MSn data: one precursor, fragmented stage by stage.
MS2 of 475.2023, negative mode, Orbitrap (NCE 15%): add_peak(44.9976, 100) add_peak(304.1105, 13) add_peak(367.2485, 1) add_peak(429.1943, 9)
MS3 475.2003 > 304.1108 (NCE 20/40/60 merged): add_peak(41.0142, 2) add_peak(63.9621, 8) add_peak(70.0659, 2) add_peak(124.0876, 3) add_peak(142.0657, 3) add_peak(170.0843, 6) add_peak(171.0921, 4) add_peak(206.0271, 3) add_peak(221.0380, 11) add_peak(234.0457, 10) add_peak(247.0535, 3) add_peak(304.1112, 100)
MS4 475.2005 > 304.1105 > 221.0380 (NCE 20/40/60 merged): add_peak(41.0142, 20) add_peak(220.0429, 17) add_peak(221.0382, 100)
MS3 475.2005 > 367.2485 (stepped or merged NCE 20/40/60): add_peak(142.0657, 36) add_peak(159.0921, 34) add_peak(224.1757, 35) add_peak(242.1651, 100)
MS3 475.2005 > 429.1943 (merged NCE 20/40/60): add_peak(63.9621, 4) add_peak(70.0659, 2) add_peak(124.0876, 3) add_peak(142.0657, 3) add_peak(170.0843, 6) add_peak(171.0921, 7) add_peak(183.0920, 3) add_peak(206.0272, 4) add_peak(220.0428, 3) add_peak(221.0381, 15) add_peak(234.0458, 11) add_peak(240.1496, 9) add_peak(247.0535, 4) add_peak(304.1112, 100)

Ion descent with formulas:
C23H31N4O5S- -(C8H13NO3)-> C15H18N3O2S-
C23H31N4O5S- -(CO4S)-> C22H31N4O-
C23H31N4O5S- -(CH2O2)-> C22H29N4O3S-
Q: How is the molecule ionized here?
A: [M+HCOO]-
Q: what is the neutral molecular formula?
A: C22H30N4O3S
Q: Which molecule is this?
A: N-CYCLOHEXYL-4-(4-METHYL-1,1-DIOXIDO-5-PHENYL-3-ISOTHIAZOLYL)-1,4-DIAZEPANE-1-CARBOXAMIDE
Q: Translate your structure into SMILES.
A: CC1=C(c2ccccc2)S(=O)(=O)N=C1N1CCCN(C(=O)NC2CCCCC2)CC1
